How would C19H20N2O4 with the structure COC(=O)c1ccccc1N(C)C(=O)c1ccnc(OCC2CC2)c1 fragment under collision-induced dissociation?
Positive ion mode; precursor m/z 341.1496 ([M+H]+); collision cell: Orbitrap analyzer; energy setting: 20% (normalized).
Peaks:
55.0541	40
122.0236	53
176.0705	106
255.0761	852
287.1024	999
309.1231	107
341.1490	168
